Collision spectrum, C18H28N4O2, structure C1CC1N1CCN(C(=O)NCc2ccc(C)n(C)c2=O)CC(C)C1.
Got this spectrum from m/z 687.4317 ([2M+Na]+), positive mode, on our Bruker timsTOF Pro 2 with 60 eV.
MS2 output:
(136.0761,4%) "C8H10NO+"
(155.1550,4%) "C9H19N2+"
(177.1137,5%)
(201.0639,100%) "C9H10N2NaO2+"
(209.1408,4%) "C10H17N4O+"
CCS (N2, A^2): 264.0
